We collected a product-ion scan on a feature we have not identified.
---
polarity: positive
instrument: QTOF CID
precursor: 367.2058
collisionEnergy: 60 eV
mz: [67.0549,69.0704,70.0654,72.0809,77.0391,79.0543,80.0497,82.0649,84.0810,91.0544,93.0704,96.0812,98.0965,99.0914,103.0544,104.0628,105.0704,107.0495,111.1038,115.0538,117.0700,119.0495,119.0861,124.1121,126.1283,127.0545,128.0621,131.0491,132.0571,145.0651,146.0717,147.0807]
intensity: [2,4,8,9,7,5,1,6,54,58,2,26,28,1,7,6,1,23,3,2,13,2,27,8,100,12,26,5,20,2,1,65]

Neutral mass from [M+H]+: 367.2058 - 1.0073 = 366.1985 Da.
49 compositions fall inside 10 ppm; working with C19H30N2O3S (+2.2 ppm; RDBE 6).
Major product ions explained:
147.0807 C10H11O+, loss of C9H20N2O2S
128.0621 C10H8+, loss of C9H23N2O3S
126.1283 C8H16N+, loss of C11H15NO3S
119.0861 C9H11+, loss of C10H20N2O3S
98.0965 C6H12N+, loss of C13H19NO3S
91.0544 C7H7+, loss of C12H24N2O3S; benzyl/tropylium
84.0810 C5H10N+, loss of C14H21NO3S; tetrahydropyridinium (piperidine type)
Formula C19H30N2O3S - structure CCCN1CCC(N(C)S(=O)(=O)CCc2ccc3c(c2)CCO3)CC1.
